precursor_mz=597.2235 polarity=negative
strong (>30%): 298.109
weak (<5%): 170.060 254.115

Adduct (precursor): [2M-H]-
Which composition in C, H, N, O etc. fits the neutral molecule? C17H17NO4
The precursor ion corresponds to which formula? C34H33N2O8-
For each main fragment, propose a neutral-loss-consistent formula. 298.109 C17H16NO4-
Give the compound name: 2-[4-(naphthalene-1-carbonyl)morpholin-3-yl]acetic acid
Structure, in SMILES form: O=C(O)CC1COCCN1C(=O)c1cccc2ccccc12
MS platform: Bruker timsTOF Pro 2
Energy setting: 20 eV
CCS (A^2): 233.4
